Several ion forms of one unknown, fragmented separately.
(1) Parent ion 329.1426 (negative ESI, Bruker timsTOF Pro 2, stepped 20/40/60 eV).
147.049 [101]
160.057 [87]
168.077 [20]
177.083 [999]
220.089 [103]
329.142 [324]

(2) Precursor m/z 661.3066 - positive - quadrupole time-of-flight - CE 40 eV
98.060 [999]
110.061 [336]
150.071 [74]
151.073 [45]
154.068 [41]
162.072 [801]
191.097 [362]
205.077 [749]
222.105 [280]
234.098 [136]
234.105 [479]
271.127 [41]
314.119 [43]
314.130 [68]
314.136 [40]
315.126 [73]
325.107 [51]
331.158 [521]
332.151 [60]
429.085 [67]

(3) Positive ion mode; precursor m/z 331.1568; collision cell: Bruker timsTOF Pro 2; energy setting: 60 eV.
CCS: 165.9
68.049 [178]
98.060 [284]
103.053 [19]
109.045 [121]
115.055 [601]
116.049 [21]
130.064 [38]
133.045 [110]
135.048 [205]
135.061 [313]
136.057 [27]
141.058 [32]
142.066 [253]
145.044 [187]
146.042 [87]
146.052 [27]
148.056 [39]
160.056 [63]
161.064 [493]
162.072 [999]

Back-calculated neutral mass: 330.1499 from 329.1426 as [M-H]-; 330.1497 from 661.3066 as [2M+H]+; 330.1495 from 331.1568 as [M+H]+.
Determine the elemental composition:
C17H19FN4O2
Interpreted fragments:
from the [M-H]- precursor, 220.089 C11H11FN3O-; 177.083 C10H10FN2-; 160.057 C10H7FN-; 147.049 C9H6FN-
Propose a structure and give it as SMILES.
c1(CNC(=O)NCCc2c[nH]c3cc(F)ccc23)c(C)noc1C
